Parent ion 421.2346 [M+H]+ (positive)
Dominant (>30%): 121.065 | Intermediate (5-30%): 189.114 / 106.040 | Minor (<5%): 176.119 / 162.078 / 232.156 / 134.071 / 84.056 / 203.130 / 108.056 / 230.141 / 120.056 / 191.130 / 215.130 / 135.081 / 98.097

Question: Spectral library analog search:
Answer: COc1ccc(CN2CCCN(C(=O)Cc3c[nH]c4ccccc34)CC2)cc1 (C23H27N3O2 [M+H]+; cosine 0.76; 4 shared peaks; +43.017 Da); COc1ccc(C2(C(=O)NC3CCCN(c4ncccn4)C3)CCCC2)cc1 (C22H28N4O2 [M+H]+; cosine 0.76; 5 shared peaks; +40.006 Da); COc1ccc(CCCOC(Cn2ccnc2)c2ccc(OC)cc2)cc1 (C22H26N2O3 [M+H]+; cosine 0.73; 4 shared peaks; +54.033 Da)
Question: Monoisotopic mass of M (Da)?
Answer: 420.2274
Question: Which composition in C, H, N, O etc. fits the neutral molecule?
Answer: C23H28N6O2
Question: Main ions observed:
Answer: 176.119 C10H14N3+; 121.065 C8H9O+; 106.040 C5H4N3+
Question: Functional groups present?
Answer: amide, methoxy, benzene ring, piperidine, pyrazole, pyrimidine
Question: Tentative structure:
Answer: COc1ccc(CCC(=O)Nc2cnn(-c3ncncc3N3CCC(C)CC3)c2)cc1
Question: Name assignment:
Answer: 3-(4-METHOXYPHENYL)-N-{1-[5-(4-METHYLPIPERIDIN-1-YL)PYRIMIDIN-4-YL]-1H-PYRAZOL-4-YL}PROPANAMIDE
Question: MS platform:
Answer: Orbitrap ID-X
Question: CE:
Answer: 60% (normalized)
